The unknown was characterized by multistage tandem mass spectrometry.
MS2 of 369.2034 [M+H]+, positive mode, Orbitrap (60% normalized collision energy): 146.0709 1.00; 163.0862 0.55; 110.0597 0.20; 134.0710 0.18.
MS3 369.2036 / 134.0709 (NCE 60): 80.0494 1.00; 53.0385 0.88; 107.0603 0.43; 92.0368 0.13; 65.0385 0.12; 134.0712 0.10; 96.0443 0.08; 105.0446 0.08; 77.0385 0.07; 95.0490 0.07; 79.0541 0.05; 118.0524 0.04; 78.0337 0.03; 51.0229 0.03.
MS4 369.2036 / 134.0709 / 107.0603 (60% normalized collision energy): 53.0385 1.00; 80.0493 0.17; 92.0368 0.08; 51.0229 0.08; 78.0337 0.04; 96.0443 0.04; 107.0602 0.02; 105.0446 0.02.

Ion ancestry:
C19H25N6O2+, minus C12H17N3O2 gives C7H8N3+, minus CHN gives C6H7N2+
{"formula": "C19H24N6O2", "smiles": "CCn1nc2c(c1C(=O)NCc1nnc3ccc(C)cn13)CC(C)OC2C"}
